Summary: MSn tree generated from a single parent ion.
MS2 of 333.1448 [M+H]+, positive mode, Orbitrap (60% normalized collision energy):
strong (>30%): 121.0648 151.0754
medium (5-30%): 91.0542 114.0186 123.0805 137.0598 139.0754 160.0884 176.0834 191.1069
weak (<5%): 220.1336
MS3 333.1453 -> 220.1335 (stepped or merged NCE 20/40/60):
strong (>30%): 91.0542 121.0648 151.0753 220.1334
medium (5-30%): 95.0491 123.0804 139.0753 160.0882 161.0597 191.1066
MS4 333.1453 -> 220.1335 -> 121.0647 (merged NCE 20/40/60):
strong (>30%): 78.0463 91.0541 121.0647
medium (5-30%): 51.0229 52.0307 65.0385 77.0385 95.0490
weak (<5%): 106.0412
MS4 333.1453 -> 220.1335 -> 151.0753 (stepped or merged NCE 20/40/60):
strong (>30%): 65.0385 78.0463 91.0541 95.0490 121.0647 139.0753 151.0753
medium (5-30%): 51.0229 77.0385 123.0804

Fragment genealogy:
C17H21N2O5+ -(C4H3NO3)-> C13H18NO2+ -(C5H9NO)-> C8H9O+
C17H21N2O5+ -(C4H3NO3)-> C13H18NO2+ -(C4H7N)-> C9H11O2+
Determine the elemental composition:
C17H20N2O5
So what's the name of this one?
2-{[2-(2,5-dimethoxyphenyl)pyrrolidin-1-yl]methyl}-1,3-oxazole-4-carboxylic acid
Suggested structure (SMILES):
COc1ccc(OC)c(C2CCCN2Cc2nc(C(=O)O)co2)c1
